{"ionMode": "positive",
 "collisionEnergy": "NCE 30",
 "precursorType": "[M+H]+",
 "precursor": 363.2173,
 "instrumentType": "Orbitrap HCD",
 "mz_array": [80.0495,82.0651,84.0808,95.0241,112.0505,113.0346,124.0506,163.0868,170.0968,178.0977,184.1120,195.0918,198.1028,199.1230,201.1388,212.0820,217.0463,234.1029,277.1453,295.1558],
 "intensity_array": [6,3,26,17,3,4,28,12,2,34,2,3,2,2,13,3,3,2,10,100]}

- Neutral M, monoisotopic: 362.2107
- Which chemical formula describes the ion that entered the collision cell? C22H27N4O+
- Major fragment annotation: 295.1558 C17H19N4O+; 178.0977 C9H12N3O+; 124.0506 C5H6N3O+
- The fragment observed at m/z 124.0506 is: C5H6N3O+
- Loss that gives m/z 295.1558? C5H8
- Key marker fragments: 84.0808 = tetrahydropyridinium (piperidine type)
- Formula: C22H26N4O
- Degree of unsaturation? 12
- What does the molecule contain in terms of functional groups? amide; benzene ring; indole; piperidine; pyrazole
- Identify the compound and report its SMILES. O=C(c1ccnn1C1CCCC1)N1CCC(c2c[nH]c3ccccc23)CC1
